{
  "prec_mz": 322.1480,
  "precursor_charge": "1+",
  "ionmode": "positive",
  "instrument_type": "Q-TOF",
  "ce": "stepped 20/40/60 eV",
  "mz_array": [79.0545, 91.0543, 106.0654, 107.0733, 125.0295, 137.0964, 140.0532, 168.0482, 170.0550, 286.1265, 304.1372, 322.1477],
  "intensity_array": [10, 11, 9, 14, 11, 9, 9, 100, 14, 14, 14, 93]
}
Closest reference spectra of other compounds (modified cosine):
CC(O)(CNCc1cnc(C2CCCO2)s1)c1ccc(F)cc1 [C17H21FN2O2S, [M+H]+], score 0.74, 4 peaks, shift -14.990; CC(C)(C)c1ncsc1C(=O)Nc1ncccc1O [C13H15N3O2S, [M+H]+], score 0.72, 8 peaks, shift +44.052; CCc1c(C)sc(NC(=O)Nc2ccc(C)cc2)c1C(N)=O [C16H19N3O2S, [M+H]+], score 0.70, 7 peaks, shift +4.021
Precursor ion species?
[M+H-NH3]+
Formula:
C17H26N2O3S
Index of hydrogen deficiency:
6
List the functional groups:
amide; thiophene
Structure, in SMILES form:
CCc1sc(NC(=O)CCCC2CCOCC2)c(C(N)=O)c1C
